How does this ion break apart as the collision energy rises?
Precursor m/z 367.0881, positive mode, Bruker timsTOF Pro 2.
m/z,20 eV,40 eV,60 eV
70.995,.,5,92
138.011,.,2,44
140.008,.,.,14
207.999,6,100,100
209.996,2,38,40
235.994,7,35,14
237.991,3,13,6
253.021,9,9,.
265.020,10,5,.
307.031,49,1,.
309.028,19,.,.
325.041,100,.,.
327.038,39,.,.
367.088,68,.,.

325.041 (C14H14ClN2O3S+) dominates at low energy and 207.999 (C10H7ClNS+) at high energy.
adduct: [M+H]+
formula: C17H19ClN2O3S
smiles: CC(C)OC(=O)CCNC(=O)Cc1csc(-c2ccc(Cl)cc2)n1
name: propan-2-yl 3-{2-[2-(4-chlorophenyl)-1,3-thiazol-4-yl]acetamido}propanoate
